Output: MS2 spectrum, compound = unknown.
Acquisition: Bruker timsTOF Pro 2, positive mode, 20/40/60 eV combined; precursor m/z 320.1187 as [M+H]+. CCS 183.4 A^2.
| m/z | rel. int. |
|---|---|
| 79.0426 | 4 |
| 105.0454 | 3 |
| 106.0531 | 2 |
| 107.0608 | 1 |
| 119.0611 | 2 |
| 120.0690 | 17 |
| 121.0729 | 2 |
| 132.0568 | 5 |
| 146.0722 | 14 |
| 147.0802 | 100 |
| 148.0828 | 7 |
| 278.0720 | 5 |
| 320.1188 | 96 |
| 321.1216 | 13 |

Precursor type [M+H]+; M(neutral) = 320.1187 - 1.0073 = 319.1114 Da.
52 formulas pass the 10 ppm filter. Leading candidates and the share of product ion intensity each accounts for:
C11H18FN5O3S 0.0 ppm, 93%
C14H17N5O2S +3.5 ppm, 93%
C11H15F2N5O4 +6.9 ppm, 93%
The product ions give C14H17N5O2S and C11H15F2N5O4 the same support; formula: C14H17N5O2S (+3.5 ppm, RDBE 9).
Assign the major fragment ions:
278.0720 C11H12N5O2S+, loss of propene (C3H6)
146.0722 C8H8N3+, loss of C6H10N2O2S
132.0568 C7H6N3+, loss of C7H12N2O2S
79.0426 C5H5N+, loss of C9H13N4O2S
Matched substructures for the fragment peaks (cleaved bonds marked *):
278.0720 *n1cc(S(=O)(=O)Nc2ccc3[nH]c(C)nc3c2)cn1
146.0722 *Nc1ccc2[nH]c(C)nc2c1
132.0568 *Nc1ccc2[nH]c(*)nc2c1
Formula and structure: C14H17N5O2S; n1c(C)[nH]c2ccc(NS(=O)(=O)c3cnn(C(C)C)c3)cc12
